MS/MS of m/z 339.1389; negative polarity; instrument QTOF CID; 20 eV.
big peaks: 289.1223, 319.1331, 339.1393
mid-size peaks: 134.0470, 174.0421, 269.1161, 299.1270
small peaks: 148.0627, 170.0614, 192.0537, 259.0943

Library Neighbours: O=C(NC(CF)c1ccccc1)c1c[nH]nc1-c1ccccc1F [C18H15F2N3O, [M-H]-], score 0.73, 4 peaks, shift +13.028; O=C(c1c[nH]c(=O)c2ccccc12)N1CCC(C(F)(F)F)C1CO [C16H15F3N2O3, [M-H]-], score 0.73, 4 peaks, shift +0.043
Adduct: [M-H]-
Neutral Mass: 340.1459
Candidate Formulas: C14H18F2N6O2 (+0.7 ppm), C16H22ClFN4O (-1.3 ppm), C19H20F4O (+3.4 ppm), C13H28N2O4S2 (-8.4 ppm); 59 CHNOPSFCl formulas within 10 ppm
Formula: C14H18F2N6O2
Smiles: Nc1ncnc2c1ncn2CC(=O)NC(CCO)C1CC(F)(F)C1
